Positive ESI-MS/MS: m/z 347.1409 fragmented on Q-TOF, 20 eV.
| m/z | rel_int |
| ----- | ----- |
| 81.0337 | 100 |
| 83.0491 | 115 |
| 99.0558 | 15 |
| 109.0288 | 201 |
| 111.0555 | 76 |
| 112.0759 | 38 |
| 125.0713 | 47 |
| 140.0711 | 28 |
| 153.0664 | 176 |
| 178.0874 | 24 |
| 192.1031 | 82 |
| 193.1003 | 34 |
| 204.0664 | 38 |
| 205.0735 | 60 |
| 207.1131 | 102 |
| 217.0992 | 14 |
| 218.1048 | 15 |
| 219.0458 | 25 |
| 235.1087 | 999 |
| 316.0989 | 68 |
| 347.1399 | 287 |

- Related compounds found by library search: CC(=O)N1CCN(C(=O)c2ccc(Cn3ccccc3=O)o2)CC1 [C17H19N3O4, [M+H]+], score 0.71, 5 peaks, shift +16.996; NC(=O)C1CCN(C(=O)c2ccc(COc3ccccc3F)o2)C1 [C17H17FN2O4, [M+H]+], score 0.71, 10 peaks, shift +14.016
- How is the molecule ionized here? [M+H]+
- If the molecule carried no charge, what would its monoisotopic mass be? 346.1329
- Formula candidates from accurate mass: C18H19FN2O4 (+2.1 ppm), C13H25F2O6P (-5.9 ppm), C11H28ClN4O2PS (-6.6 ppm); 80 CHNOPSFCl formulas within 10 ppm
- Candidate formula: C18H19FN2O4
- Assign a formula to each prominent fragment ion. 207.1131 C11H15N2O2+, 109.0288 C6H5O2+, 83.0491 C5H7O+
- What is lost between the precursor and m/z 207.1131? C7H5FO2
- Key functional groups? amide, lactam, benzene ring, furan, aryl fluoride
- Propose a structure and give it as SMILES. CN1CC(NC(=O)c2ccc(COc3ccc(F)cc3)o2)CCC1=O
